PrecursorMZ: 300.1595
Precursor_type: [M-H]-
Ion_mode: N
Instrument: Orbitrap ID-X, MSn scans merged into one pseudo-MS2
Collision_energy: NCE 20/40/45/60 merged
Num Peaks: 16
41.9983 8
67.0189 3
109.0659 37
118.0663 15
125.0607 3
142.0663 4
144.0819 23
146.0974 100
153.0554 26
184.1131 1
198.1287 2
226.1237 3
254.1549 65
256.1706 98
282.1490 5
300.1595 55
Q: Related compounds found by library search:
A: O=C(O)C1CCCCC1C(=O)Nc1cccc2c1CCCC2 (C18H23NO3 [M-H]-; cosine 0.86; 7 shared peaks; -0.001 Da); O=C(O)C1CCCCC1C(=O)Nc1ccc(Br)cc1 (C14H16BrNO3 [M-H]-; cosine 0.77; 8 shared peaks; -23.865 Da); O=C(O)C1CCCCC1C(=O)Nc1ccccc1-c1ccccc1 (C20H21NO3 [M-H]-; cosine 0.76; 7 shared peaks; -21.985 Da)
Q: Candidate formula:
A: C18H23NO3
Q: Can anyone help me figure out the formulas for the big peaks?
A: 256.1706 C17H22NO-; 254.1549 C17H20NO-; 146.0974 C10H12N-
Q: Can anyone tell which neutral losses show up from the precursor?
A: CO2 (carbon dioxide) to 256.1706; CH2O2 (formic acid (or H2O + CO)) to 254.1549
Q: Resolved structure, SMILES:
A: O=C(O)C1CCCCC1C(=O)Nc1ccc2c(c1)CCCC2
